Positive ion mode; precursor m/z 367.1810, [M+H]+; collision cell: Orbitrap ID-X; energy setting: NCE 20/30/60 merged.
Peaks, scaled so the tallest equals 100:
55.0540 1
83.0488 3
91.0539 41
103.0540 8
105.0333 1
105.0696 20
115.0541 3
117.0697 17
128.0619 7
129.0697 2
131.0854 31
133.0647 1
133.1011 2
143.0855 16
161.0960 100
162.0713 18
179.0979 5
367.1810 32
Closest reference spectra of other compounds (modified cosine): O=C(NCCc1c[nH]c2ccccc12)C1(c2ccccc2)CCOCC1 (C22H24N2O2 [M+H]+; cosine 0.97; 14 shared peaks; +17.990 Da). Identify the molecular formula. C22H23FN2O2. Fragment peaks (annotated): 161.0960 C11H13O+; 131.0854 C10H11+; 91.0539 C7H7+. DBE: 12. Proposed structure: O=C(NCCc1c[nH]c2ccc(F)cc12)C1(c2ccccc2)CCOCC1.
